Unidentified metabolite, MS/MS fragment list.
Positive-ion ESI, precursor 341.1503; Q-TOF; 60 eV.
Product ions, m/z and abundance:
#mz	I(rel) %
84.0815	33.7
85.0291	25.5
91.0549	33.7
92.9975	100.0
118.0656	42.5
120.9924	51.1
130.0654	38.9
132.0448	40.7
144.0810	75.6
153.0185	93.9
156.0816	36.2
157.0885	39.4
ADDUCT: [M+H]+
NEUTRAL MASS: 340.1423
PRECURSOR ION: C19H21N2O4+
FRAGMENTS: 153.0185 C7H5O4+, 144.0810 C10H10N+, 92.9975 C5HO2+
DIAGNOSTIC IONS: 91.0549 = benzyl/tropylium
FORMULA: C19H20N2O4
RDBE: 11
NAME: methyl 5-{3,9-diazatricyclo[8.4.0.0,3,7]tetradeca-1(14),10,12-triene-9-carbonyl}furan-3-carboxylate
SMILES: COC(=O)c1coc(C(=O)N2CC3CCCN3Cc3ccccc32)c1
